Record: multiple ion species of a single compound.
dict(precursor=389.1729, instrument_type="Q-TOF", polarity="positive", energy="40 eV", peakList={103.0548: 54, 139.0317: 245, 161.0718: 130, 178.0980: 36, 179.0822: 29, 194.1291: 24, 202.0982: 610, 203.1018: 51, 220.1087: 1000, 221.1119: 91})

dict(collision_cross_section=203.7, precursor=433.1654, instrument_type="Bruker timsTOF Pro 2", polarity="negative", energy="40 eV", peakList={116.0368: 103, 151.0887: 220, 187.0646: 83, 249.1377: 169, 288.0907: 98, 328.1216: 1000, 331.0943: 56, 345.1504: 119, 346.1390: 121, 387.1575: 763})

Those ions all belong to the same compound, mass 388.1656 from 389.1729 as [M+H]+, 388.1672 from 433.1654 as [M+HCOO]-.
formula	C20H25ClN4O2
fragments	from the [M+H]+ precursor, 220.1087 C11H14N3O2+, 202.0982 C11H12N3O+, 161.0718 C9H9N2O+, 139.0317 C8H8Cl+, 103.0548 C8H7+
smiles	CC(=O)NCC1CCn2ncc(C(=O)N(C)C(C)c3cccc(Cl)c3)c2C1
name	N-[1-(3-chlorophenyl)ethyl]-5-(acetamidomethyl)-N-methyl-4H,5H,6H,7H-pyrazolo[1,5-a]pyridine-3-carboxamide
